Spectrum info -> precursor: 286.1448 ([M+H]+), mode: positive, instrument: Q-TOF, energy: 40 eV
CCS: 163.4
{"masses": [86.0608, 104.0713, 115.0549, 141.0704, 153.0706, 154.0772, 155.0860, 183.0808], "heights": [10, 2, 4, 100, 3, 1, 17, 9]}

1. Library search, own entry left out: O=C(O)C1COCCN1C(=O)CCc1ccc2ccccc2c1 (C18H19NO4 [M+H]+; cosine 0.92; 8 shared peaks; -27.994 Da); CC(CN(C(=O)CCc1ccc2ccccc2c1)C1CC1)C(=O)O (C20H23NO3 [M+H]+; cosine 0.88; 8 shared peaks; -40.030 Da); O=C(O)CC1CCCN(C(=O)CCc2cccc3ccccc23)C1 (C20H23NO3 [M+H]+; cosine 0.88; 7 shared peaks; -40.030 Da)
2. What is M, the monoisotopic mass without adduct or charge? 285.1365
3. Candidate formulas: C10H25ClN3O2P (+0.8 ppm), C17H19NO3 (+3.6 ppm), C9H24ClN5OS (-5.2 ppm); 23 CHNOPSFCl formulas within 10 ppm
4. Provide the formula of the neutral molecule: C17H19NO3
5. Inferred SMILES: CC(CNC(=O)CCc1ccc2ccccc2c1)C(=O)O
